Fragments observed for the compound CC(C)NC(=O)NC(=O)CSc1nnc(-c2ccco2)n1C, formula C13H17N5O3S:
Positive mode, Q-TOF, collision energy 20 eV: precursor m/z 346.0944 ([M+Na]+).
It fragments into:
ions:
  - {mz: 244.0157, intensity: 100}
  - {mz: 121.0655, intensity: 74}
  - {mz: 287.0208, intensity: 31}
  - {mz: 222.0334, intensity: 22}
  - {mz: 287.0280, intensity: 7}
  - {mz: 165.0757, intensity: 5}
  - {mz: 346.0935, intensity: 5}
  - {mz: 91.0535, intensity: 5}
  - {mz: 288.0293, intensity: 4}
  - {mz: 165.0782, intensity: 4}
  - {mz: 162.0917, intensity: 4}
  - {mz: 139.0969, intensity: 4}
  - {mz: 222.0389, intensity: 3}
  - {mz: 261.0407, intensity: 3}
Collision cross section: 181.9
